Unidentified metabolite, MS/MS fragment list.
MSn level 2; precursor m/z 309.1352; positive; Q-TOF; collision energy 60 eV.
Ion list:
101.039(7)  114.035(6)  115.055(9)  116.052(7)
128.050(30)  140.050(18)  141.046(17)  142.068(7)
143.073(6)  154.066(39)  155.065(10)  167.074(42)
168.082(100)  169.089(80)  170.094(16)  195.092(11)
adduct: [M+H]+
neutral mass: 308.1273
precursor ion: C17H17N4O2+
fragments: 169.089 C12H11N+, 168.082 C12H10N+, 167.074 C12H9N+
formula: C17H16N4O2
rdbe: 12
groups: amide; benzene ring; pyridine
smiles: CNC(=O)Cc1noc(-c2cc(C3CC3)nc3ccccc23)n1
